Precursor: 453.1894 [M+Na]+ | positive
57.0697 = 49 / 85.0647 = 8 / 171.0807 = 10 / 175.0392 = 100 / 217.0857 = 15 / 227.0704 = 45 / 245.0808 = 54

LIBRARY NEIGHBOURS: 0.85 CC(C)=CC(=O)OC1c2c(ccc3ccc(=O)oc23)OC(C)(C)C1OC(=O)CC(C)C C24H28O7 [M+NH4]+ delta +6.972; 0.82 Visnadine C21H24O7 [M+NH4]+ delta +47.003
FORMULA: C24H30O7
DIAGNOSTIC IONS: 57.0697 = butyl cation
NP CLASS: Shikimates and Phenylpropanoids > Coumarins
SMILES: CC1(C)Oc2ccc3ccc(=O)oc3c2C(OC(=O)CC(C)C)C1OC(=O)CC(C)C
REPORTED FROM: Glehnia littoralis
INSTRUMENT: Orbitrap ID-X
COLLISION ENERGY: 60% (normalized)
